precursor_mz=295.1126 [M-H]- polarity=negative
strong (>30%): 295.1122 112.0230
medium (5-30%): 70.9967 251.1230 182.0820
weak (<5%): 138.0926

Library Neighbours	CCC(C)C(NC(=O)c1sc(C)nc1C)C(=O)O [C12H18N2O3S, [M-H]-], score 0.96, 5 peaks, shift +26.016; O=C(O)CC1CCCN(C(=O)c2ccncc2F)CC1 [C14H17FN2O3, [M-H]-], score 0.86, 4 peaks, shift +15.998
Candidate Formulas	C14H20N2O3S (+1.4 ppm), C13H22ClFO4 (+2.7 ppm), C13H25ClO3S (-4.8 ppm), C11H18F2N2O5 (+5.1 ppm); 34 CHNOPSFCl formulas within 10 ppm
Formula	C14H20N2O3S
Fragments	251.1230 C13H19N2OS-, 182.0820 C9H12NO3-, 112.0230 C5H6NS-
Smiles	Cc1nc(C)c(C(=O)N2CCCCC2CCC(=O)O)s1
Name	3-[1-(2,4-dimethyl-1,3-thiazole-5-carbonyl)piperidin-2-yl]propanoic acid
Instrument	Bruker timsTOF Pro 2
Collision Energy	20 eV
Ccs	172.6
